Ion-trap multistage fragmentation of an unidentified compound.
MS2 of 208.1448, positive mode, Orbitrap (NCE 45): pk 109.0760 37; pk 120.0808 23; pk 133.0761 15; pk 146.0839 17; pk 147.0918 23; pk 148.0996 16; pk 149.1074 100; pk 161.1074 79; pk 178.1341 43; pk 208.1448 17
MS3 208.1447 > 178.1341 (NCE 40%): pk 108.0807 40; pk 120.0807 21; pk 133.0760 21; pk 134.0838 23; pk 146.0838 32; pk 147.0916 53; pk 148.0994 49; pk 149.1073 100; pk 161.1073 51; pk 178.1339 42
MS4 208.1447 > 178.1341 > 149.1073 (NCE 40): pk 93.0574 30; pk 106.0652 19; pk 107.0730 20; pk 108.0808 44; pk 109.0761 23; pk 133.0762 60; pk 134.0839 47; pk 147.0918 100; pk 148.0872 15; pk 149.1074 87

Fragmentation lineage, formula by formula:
C11H18N3O+ -(CH2O)-> C10H16N3+ -(CH3N)-> C9H13N2+
Q: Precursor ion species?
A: [M+H]+
Q: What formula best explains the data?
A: C11H17N3O
Q: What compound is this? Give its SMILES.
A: Cn1cnc2c1CCNC21CCOCC1
